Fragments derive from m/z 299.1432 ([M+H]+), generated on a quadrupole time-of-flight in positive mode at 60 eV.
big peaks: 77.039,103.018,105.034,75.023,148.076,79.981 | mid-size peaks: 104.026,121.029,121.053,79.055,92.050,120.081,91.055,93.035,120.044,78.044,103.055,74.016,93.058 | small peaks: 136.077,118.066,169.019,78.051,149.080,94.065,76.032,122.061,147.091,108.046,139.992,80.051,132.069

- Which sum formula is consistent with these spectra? C14H22N2O3S
- Which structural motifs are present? amide, sulfonamide, benzene ring
- What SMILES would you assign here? C(C)C(CC)NC(=O)c1ccc(S(=O)(=O)NCC)cc1
- Give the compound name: 4-(ethylsulfamoyl)-N-(pentan-3-yl)benzamide
